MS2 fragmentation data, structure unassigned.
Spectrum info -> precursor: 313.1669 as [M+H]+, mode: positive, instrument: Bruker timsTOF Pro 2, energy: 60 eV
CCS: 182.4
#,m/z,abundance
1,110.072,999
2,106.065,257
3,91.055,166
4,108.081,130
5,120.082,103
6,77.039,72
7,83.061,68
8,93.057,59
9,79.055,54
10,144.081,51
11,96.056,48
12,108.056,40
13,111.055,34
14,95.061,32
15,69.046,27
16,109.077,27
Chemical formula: C17H20N4O2. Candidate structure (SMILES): Cc1ccc(NC(=O)C2CCC(=O)N(c3cnn(C)c3)C2)cc1. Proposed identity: 1-(1-methyl-1H-pyrazol-4-yl)-N-(4-methylphenyl)-6-oxopiperidine-3-carboxamide.
